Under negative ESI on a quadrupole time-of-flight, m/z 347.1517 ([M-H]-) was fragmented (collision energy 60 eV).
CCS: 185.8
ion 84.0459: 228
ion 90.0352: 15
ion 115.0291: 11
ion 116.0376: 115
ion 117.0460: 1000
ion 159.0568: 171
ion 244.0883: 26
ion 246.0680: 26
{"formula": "C20H20N4O2", "fragments": "159.0568 C9H7N2O-; 117.0460 C7H5N2-; 116.0376 C7H4N2-; 84.0459 C4H6NO-", "rdbe": "13", "smiles": "O=C(NC(CN1CCCC1=O)c1ccccc1)c1cccc2cn[nH]c12"}
